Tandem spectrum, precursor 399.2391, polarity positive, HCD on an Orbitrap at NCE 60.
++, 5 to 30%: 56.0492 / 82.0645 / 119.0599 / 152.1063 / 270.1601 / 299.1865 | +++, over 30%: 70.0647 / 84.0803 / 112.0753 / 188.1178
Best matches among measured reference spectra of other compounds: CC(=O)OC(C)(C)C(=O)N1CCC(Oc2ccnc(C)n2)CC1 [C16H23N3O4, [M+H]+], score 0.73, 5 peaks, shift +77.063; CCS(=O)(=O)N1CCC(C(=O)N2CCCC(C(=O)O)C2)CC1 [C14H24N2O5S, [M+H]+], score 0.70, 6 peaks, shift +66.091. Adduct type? [M+H]+. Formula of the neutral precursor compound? C22H30N4O3. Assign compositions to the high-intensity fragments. 188.1178 C11H14N3+; 84.0803 C5H10N+; 70.0647 C4H8N+. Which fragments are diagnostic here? 84.0803 = tetrahydropyridinium (piperidine type); 70.0647 = pyrrolinium (proline/pyrrolidine immonium). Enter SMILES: CC(C)(C)OC(=O)N1CCCC(C(=O)N2CCC(n3cnc4ccccc43)C2)C1.
